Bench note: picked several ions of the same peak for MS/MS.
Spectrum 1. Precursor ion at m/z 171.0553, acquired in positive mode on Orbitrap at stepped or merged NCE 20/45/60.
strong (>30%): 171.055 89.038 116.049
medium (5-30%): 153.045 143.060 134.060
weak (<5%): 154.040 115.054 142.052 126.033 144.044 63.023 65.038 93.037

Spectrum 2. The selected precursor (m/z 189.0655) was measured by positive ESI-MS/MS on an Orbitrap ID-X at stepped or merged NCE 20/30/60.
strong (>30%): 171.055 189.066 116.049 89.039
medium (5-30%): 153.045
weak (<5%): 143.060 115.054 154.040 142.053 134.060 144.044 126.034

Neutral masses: 188.0586 from 171.0553 as [M+H-H2O]+; 188.0582 from 189.0655 as [M+H]+.
formula: C10H8N2O2
fragments: from the [M+H]+ precursor, 171.055 C10H7N2O+; 153.045 C10H5N2+; 143.060 C9H7N2+; 142.053 C9H6N2+; 89.039 C7H5+
name: 2-(1H-pyrazol-4-yl)benzoic acid
smiles: O=C(O)c1ccccc1-c1cn[nH]c1
